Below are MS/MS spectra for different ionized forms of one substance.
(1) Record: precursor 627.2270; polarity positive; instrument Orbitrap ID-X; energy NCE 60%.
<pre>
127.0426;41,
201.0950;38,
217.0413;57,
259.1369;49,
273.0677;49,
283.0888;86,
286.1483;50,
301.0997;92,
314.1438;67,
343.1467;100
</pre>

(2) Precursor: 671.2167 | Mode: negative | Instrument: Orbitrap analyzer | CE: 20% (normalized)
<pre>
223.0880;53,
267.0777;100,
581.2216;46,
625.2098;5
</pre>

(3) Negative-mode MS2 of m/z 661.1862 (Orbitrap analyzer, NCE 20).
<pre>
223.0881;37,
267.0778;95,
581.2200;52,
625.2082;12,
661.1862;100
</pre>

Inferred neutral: 626.2197 from 627.2270 as [M+H]+; 626.2185 from 671.2167 as [M+HCOO]-; 626.2168 from 661.1862 as [M+Cl]-
formula: C31H32F2N4O8
smiles: CC(=O)NCC1CN(c2ccc(OCC3(O)CCN(c4cc5c(cc4F)c(=O)c(C(=O)O)cn5C4CC4)CC3)c(F)c2)C(=O)O1
